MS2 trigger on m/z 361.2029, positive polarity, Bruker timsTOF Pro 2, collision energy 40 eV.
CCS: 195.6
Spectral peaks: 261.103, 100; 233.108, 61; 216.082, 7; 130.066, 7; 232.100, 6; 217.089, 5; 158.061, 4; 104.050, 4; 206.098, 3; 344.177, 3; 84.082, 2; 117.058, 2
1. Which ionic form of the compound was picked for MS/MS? [M+H]+
2. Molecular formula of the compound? C22H24N4O
3. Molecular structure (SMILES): Cc1ccccc1-c1nn(-c2ccccc2)cc1C(=O)NCC1CCCN1
